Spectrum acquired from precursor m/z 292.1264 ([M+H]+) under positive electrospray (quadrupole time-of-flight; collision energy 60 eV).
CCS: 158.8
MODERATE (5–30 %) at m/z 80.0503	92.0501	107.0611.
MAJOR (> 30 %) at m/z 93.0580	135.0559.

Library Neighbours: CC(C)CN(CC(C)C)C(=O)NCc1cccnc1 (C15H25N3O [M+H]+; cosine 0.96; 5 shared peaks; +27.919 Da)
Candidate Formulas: C10H21N5OS2 (+1.3 ppm), C15H15F2N3O (+2.8 ppm), C15H18FN3S (-4.9 ppm), C11H21ClF3NO2 (-7.4 ppm), C8H12F3N9 (+8.1 ppm); 24 CHNOPSFCl formulas within 10 ppm
Formula: C15H15F2N3O
Fragments: 135.0559 C7H7N2O+
Smiles: O=C(NCCc1cccc(F)c1F)NCc1cccnc1
Name: 3-[2-(2,3-difluorophenyl)ethyl]-1-[(pyridin-3-yl)methyl]urea
